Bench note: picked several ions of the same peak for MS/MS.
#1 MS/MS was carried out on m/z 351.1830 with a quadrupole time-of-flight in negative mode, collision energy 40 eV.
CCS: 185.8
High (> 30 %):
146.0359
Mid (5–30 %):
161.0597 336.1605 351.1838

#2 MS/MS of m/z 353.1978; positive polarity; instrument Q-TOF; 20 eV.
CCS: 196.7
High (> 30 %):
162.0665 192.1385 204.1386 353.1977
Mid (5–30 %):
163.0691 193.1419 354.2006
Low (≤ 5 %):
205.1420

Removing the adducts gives 352.1903 from 351.1830 as [M-H]-; 352.1905 from 353.1978 as [M+H]+.
{"formula": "C20H24N4O2", "fragments": "from the [M+H]+ precursor, 204.1386 C13H18NO+, 192.1385 C12H18NO+, 162.0665 C8H8N3O+", "smiles": "COc1cccc(C2CCN(Cc3nc4ccc(OC)nc4[nH]3)CC2)c1"}
